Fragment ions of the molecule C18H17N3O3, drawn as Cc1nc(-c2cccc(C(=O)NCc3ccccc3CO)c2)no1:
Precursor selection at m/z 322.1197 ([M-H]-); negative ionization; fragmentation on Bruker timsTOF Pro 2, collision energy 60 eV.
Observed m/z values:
strong (>30%): 83.025 [C3H3N2O-] 116.038 [C7H4N2-] 117.046 [C7H5N2-]
medium (5-30%): 102.035 [C7H4N-] 142.041 [C8H4N3-]
weak (<5%): 115.030 [C7H3N2-] 132.046 [C8H6NO-] 217.076
Collision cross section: 184.4
